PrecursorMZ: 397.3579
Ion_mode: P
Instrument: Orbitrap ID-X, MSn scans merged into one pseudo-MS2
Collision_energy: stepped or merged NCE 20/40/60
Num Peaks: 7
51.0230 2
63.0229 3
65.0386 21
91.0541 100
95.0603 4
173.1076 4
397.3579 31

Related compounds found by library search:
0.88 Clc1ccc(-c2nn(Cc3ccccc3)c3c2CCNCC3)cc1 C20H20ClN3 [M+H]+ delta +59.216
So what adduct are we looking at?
[M]+
Identify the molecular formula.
C27H45N2+
Groups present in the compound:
benzene ring, imidazole, long alkyl chain
Molecular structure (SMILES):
CCCCCCCCCCCCCCCCn1cc[n+](Cc2ccccc2)c1C
